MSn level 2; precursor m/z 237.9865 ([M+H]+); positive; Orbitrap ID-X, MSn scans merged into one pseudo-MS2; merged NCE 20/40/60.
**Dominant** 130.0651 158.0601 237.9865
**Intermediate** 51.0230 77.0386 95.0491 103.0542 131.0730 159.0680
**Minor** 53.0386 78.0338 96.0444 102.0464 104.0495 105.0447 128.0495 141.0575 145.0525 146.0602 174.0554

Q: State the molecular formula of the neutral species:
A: C10H8BrNO
Q: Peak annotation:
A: 159.0680 C10H9NO+, 158.0601 C10H8NO+, 130.0651 C9H8N+
Q: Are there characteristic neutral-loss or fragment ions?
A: 77.0386 = phenyl
Q: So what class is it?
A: Organoheterocyclic compounds > Quinolines and derivatives > Haloquinolines
Q: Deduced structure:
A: c1(C)cc(Br)c(O)c2ncccc12
Q: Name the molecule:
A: Tilbroquinol
